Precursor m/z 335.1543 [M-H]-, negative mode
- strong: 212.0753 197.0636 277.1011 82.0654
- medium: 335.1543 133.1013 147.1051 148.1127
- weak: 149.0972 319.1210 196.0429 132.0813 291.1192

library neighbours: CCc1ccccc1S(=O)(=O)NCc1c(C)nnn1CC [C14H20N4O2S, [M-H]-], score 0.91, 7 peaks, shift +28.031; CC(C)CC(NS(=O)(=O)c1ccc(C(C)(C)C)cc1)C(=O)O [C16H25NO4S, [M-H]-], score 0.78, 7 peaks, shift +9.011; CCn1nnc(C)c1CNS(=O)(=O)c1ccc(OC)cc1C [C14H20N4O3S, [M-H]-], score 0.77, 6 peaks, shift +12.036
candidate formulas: C15H26ClFN2O3 (-0.1 ppm), C16H24N4O2S (-1.3 ppm), C21H21FN2O (-6.6 ppm), C16H29FO2S2 (+6.8 ppm), C9H18F2N10O2 (+10.0 ppm); 43 CHNOPSFCl formulas within 10 ppm
formula: C16H24N4O2S
fragments: 212.0753 C10H14NO2S-; 197.0636 C10H13O2S-; 133.1013 C10H13-
smiles: CCn1nnc(C)c1CNS(=O)(=O)c1ccc(C(C)(C)C)cc1
instrument: Bruker timsTOF Pro 2
collision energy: 40 eV
ccs: 185.9
